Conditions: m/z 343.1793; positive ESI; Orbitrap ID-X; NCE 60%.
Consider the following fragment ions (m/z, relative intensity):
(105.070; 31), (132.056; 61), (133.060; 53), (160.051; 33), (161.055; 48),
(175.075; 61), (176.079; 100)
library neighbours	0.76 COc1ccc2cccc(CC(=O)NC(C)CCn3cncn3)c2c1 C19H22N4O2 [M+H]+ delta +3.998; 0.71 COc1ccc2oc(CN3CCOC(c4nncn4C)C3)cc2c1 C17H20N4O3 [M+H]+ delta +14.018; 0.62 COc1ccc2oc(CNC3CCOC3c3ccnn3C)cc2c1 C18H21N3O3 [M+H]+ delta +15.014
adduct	[M+Na]+
candidate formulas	C18H25FN2O2 (+0.2 ppm), C19H29O2P (-1.4 ppm), C20H29ClO (-1.9 ppm), C13H25F5N2O (+4.3 ppm); 10 CHNOPSFCl formulas within 5 ppm
formula	C18H25FN2O2
groups	amide; lactam; benzene ring; aryl fluoride
smiles	CC(C)C(=O)NCC(Cc1cccc(F)c1)N1CCCCC1=O
